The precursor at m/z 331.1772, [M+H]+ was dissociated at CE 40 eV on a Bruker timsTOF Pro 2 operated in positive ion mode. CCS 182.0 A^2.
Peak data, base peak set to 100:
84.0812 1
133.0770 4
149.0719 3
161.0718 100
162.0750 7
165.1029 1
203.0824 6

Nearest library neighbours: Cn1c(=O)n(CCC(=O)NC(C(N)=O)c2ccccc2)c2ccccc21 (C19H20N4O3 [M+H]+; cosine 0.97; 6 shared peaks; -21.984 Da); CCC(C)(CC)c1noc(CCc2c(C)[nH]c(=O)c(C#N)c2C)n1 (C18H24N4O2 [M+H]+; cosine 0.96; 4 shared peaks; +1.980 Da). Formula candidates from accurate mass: C17H22N4O3 (+2.2 ppm), C17H30O2S2 (+3.6 ppm), C12H23ClN8O (+4.8 ppm), C17H22F4N2 (-6.0 ppm), C10H19FN10O2 (+6.9 ppm); 39 CHNOPSFCl formulas within 10 ppm. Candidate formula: C17H22N4O3. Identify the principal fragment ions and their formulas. 203.0824 C11H11N2O2+, 161.0718 C9H9N2O+, 149.0719 C8H9N2O+, 133.0770 C8H9N2+. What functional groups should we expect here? amide; lactam; benzene ring; imidazole. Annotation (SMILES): Cn1c(=O)n(CCC(=O)NC2CCCCNC2=O)c2ccccc21.
